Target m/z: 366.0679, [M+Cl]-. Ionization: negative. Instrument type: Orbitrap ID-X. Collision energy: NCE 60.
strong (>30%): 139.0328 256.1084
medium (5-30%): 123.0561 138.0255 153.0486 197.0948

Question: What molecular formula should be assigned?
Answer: C16H17N3O3S
Question: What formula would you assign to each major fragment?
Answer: 153.0486 C7H9N2S-, 138.0255 C6H6N2S-
Question: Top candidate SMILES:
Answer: COC(=O)c1cccc(NC(=O)CSc2cc(C)nc(C)n2)c1
